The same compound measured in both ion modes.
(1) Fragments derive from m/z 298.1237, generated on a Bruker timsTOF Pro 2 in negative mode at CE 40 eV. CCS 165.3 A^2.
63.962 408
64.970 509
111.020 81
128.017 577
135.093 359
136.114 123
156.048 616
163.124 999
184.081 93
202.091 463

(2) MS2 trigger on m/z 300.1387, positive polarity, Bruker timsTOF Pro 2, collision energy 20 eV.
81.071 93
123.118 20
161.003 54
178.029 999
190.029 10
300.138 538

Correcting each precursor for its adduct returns 299.1310 from 298.1237 as [M-H]-; 299.1314 from 300.1387 as [M+H]+.
1. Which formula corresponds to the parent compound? C13H21N3O3S
2. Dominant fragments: from the [M+H]+ precursor, 161.003 C4H5N2O3S+; 81.071 C6H9+
3. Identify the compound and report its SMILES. Cc1onc(N)c1S(=O)(=O)NC(C1CCC1)C1CCC1
